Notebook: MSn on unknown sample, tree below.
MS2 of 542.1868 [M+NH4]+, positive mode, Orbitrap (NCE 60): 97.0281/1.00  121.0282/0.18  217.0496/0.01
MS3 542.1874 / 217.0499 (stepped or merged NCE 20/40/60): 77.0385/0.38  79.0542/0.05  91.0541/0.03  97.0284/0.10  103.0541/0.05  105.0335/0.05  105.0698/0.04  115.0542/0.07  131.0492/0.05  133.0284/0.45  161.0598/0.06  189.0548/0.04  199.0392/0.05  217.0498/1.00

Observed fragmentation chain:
C24H32NO13+, minus C12H23NO9 gives C12H9O4+
Formula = C24H28O13
Np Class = Terpenoids > Meroterpenoids > Meromonoterpenoids
Smiles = O(C1OCC(O)(COC(=O)c2ccc(O)cc2)C1O)C1C(Oc2ccc(O)cc2)OC(CO)C(O)C1O
